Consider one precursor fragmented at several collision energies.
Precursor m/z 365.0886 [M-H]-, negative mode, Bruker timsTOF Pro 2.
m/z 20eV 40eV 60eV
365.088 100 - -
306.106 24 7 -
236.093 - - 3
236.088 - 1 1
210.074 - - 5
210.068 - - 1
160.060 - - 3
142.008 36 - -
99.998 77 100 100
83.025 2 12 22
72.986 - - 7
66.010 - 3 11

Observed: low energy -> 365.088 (C19H14FN4OS-) base peak; high energy -> 99.998 (C2H2N3S-) base peak.
1. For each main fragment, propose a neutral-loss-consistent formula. 142.008 C4H4N3OS-; 99.998 C2H2N3S-
2. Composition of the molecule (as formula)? C19H15FN4OS
3. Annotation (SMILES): O=C(CCc1c(-c2ccccc2)[nH]c2ccc(F)cc12)Nc1nncs1
4. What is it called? 3-(5-fluoro-2-phenyl-1H-indol-3-yl)-N-(1,3,4-thiadiazol-2-yl)propanamide
